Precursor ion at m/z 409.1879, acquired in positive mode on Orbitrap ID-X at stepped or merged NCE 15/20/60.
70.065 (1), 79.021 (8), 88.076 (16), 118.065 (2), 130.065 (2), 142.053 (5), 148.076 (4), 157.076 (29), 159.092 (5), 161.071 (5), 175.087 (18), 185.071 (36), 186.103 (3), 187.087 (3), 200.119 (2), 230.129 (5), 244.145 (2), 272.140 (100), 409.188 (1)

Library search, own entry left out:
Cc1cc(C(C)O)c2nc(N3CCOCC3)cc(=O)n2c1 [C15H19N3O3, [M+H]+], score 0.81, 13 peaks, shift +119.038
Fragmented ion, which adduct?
[M+H]+
Write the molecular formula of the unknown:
C22H24N4O4
Annotate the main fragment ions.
272.140 C15H18N3O2+; 185.071 C11H9N2O+; 157.076 C10H9N2+
Ontology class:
Pyridopyrimidines
Substructures:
carboxylic acid; aniline nitrogen; benzene ring; pyridine; morpholine; pyrimidine
Give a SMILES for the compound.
Cc1cc(C(C)Nc2ccccc2C(=O)O)c2nc(N3CCOCC3)cc(=O)n2c1
